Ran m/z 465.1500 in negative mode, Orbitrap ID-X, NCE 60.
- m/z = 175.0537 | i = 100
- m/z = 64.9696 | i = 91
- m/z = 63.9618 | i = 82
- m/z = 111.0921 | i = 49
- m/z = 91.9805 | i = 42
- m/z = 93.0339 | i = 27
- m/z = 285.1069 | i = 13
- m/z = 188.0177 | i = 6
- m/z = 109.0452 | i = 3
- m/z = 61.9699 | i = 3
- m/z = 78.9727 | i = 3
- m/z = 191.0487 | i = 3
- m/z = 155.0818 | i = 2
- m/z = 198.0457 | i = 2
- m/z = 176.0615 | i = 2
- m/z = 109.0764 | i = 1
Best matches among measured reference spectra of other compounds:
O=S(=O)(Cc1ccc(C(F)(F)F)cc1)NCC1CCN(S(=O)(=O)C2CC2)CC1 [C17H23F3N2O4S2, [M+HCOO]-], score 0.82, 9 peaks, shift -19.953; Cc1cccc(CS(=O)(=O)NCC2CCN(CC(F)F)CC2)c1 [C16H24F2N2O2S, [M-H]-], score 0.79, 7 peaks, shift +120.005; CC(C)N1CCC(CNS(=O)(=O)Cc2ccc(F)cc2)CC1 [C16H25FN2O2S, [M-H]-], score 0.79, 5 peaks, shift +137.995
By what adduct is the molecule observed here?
[M+HCOO]-
Possible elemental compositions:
C21H25FN2O4S (-0.3 ppm), C13H29N2O11P (+2.1 ppm), C15H28Cl2F2N4O3 (+2.7 ppm); 97 CHNOPSFCl formulas within 5 ppm
Proposed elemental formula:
C21H25FN2O4S
Major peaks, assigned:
111.0921 C6H11N2-, 93.0339 C6H5O-, 91.9805 CH2NO2S-, 64.9696 HO2S-, 63.9618 O2S-
From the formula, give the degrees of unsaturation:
10
Output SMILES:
O=C(COc1ccccc1)N1CCC(CNS(=O)(=O)Cc2cccc(F)c2)CC1
